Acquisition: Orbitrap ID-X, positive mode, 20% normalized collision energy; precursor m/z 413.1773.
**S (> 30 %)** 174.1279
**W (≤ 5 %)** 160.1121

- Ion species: [M]+
- Monoisotopic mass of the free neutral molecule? 413.1773
- Candidate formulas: C22H27N3O3S (+1.3 ppm), C20H29FNO5P (+2.7 ppm), C23H20FN7 (+3.5 ppm), C14H32ClN7OS2 (-4.8 ppm); 59 CHNOPSFCl formulas within 5 ppm
- Which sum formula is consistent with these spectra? C22H27N3O3S
- Which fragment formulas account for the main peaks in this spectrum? 174.1279 C12H16N+
- Seeing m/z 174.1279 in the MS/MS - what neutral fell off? C10H11N2O3S
- Deduced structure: Cc1cc(C)c2c(c1)N(CC(=O)N1c3ccc(S(N)(=O)=O)cc3CC1C)CCC2
